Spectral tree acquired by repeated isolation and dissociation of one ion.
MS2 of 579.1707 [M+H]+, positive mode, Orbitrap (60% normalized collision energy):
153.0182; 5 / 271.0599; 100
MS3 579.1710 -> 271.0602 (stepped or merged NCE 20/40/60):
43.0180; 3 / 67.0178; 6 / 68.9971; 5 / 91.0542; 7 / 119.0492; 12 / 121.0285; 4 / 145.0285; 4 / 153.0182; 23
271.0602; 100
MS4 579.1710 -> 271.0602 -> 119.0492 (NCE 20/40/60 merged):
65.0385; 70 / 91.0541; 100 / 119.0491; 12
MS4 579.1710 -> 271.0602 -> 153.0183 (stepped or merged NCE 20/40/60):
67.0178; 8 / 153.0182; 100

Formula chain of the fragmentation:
C27H31O14+ -(C12H20O9)-> C15H11O5+ -(C7H4O4)-> C8H7O+
Formula	C27H30O14
Smiles	CC1OC(Oc2ccc(-c3cc(=O)c4c(O)cc(OC5OC(CO)C(O)C(O)C5O)cc4o3)cc2)C(O)C(O)C1O
